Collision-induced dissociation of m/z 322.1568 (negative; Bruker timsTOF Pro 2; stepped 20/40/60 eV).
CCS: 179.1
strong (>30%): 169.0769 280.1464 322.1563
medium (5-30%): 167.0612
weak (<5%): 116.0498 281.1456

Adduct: [M-H]-
Candidate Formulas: C10H23FN7O2P (+1.8 ppm), C19H21N3O2 (+2.2 ppm), C12H18FN9O (+6.9 ppm); 28 CHNOPSFCl formulas within 10 ppm
Formula: C19H21N3O2
Precursor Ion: C19H20N3O2-
Fragments: 280.1464 C17H18N3O-, 169.0769 C11H9N2-, 167.0612 C11H7N2-
Smiles: CC(=O)N1CCCC(C(=O)Nc2ncccc2-c2ccccc2)C1
